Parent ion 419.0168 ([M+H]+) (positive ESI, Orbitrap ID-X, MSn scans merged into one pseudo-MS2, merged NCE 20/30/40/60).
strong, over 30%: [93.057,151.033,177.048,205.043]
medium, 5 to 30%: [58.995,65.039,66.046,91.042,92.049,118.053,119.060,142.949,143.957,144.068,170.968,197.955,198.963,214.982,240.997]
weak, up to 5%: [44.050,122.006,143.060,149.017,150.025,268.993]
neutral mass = 418.0099
formula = C17H15BrN4O2S
precursor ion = C17H16BrN4O2S+
class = Benzimidazoles
smiles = CC(Sc1nc2ccccc2[nH]1)C(=O)NN=Cc1cc(Br)ccc1O
name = KH7
